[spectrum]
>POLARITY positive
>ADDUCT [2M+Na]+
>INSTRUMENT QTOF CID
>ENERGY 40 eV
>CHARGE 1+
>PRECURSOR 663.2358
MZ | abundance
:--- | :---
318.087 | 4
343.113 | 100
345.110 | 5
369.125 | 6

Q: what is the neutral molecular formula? C13H24N2O3S2.
